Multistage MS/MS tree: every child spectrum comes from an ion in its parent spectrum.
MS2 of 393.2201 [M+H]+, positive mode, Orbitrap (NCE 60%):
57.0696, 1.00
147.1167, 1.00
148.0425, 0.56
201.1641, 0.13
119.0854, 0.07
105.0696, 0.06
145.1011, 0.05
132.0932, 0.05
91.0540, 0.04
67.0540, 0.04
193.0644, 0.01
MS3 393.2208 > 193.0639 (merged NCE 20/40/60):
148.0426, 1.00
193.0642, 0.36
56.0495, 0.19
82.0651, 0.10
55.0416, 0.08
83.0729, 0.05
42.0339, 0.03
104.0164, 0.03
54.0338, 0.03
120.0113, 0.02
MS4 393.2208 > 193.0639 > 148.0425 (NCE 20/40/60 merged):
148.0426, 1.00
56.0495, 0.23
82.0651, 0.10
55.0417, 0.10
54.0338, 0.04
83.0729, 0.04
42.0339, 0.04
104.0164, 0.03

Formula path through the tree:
C21H33N2O3S+ -(C15H20)-> C6H13N2O3S+ -(CH3NO)-> C5H10NO2S+
- Predicted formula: C21H32N2O3S
- Please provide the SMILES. c1(C2(NC(=O)CN3CCS(=O)(=O)CC3)CCCC2)ccc(C(C)(C)C)cc1
